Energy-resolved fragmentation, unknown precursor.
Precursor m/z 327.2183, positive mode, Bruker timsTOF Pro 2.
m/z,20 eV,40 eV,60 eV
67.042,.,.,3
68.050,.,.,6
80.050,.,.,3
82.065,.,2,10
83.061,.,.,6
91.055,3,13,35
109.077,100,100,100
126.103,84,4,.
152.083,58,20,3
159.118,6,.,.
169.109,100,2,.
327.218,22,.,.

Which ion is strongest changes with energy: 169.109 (C7H13N4O+) at the low end, 109.077 (C6H9N2+) at the high end.
- Ionization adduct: [M+H]+
- For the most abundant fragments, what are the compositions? 169.109 C7H13N4O+; 152.083 C7H10N3O+; 126.103 C6H12N3+; 109.077 C6H9N2+; 91.055 C7H7+
- Formula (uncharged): C19H26N4O
- Structure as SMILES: Cn1cc(CCNC(=O)NC2(Cc3ccccc3)CCCC2)cn1
